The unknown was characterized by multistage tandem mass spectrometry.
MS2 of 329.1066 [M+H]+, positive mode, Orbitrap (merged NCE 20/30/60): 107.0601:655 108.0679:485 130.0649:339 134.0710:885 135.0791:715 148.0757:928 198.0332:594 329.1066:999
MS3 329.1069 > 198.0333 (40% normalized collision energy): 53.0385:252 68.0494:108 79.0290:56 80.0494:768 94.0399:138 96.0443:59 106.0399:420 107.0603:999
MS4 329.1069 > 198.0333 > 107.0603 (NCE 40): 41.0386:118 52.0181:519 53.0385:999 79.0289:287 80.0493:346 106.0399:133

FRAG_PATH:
C16H17N4O2S+ -(C9H9N)-> C7H8N3O2S+ -(CHNO2S)-> C6H7N2+
1. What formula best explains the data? C16H16N4O2S
2. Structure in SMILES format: Cn1ccc2cccc(S(=O)(=O)Nc3cnc(C4CC4)nc3)c21
